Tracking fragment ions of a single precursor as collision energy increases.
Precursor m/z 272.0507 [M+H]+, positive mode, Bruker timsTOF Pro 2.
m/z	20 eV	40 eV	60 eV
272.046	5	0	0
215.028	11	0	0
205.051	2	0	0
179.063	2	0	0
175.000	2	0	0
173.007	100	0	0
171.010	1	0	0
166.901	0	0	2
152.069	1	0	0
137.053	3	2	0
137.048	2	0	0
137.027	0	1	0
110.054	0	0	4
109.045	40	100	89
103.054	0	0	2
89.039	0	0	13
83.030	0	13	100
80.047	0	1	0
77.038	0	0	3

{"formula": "C10H10FN3O3S", "smiles": "n1onc(NS(=O)(=O)c2cccc(F)c2C)c1C", "name": "3-fluoro-2-methyl-N-(4-methyl-1,2,5-oxadiazol-3-yl)benzene-1-sulfonamide"}
